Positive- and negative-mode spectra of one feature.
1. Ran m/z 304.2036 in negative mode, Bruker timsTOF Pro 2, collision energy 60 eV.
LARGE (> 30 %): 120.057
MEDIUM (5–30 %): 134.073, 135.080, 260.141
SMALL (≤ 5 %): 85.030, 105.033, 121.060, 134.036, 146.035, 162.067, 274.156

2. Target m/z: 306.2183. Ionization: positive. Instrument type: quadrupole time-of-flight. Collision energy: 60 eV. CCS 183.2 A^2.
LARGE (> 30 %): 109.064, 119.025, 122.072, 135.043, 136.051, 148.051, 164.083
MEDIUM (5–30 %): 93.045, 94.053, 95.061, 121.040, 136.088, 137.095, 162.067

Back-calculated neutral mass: 305.2109 from 304.2036 as [M-H]-, 305.2110 from 306.2183 as [M+H]+.
{"formula": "C17H27N3O2", "fragments": "from the [M-H]- precursor, 260.141 C14H18N3O2-, 162.067 C8H8N3O-, 134.073 C7H8N3-", "smiles": "c1cc(N(CC)CC)ncc1NC(=O)C1CCOC1C(C)C"}
